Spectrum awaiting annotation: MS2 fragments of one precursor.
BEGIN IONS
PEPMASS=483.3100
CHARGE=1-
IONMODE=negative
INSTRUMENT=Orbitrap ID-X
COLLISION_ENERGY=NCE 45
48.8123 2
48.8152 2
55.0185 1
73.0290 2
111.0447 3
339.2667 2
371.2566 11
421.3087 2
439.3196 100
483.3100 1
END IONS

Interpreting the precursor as [M-H]- gives M = 483.3100 + 1.0073, i.e. 484.3173 Da.
With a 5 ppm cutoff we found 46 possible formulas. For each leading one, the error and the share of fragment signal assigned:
C23H41FN6O4 -0.1 ppm, 97%
C25H44F4O4 -0.6 ppm, 97%
C24H45N4O4P -1.2 ppm, 97%
C30H44O5 -3.3 ppm, 97%
Equal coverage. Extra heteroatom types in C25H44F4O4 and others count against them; C30H44O5 stands (-3.3 ppm, RDBE 9).
Peak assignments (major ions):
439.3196 C29H43O3-, loss of carbon dioxide (CO2)
371.2566 C24H35O3-, loss of C6H8O2
Suggested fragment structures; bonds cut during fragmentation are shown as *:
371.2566 *C(C(=O)O)C1CCC2(C)C3=C(CCC12C)C1(C)CCC(=O)C(C)(C)C1CC3
Output: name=(24E)-3-Oxolanosta-8,24-diene-21,26-dioic acid; formula=C30H44O5; smiles=CC(=CCCC(C(=O)O)C1CCC2(C)C3=C(CCC12C)C1(C)CCC(=O)C(C)(C)C1CC3)C(=O)O
